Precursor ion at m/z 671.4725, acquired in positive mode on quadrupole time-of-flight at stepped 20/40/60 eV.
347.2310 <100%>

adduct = [2M+Na]+
formula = C18H32N2O3
